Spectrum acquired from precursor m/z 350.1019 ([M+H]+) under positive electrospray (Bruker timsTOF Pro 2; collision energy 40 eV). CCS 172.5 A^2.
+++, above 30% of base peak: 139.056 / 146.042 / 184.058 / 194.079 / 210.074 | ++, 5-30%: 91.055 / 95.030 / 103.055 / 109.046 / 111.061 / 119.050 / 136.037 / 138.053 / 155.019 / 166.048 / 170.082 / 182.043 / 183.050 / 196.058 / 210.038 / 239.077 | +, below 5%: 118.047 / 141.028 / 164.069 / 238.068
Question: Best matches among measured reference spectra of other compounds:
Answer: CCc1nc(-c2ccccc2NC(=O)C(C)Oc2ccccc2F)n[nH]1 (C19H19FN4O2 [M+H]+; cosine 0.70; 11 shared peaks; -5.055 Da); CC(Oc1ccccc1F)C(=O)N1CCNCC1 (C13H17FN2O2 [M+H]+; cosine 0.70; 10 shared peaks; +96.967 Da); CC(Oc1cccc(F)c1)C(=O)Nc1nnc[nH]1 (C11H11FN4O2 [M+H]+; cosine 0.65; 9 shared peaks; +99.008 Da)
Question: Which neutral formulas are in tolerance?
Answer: C10H13F2N7O5 (0.0 ppm), C15H15F4NO4 (+2.6 ppm), C10H17Cl2N9O (+3.8 ppm), C8H18F3N7OS2 (-5.8 ppm); 94 CHNOPSFCl formulas within 10 ppm
Question: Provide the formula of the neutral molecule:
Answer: C15H15F4NO4
Question: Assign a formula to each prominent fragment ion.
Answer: 239.077 C9H12F3NO3+; 210.074 C8H11F3NO2+; 194.079 C8H11F3NO+; 184.058 C6H9F3NO2+; 183.050 C6H8F3NO2+; 182.043 C6H7F3NO2+; 166.048 C6H7F3NO+; 95.030 C6H4F+
Question: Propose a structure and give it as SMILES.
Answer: CC(Oc1cccc(F)c1)C(=O)N1CCC(C(=O)O)(C(F)(F)F)C1
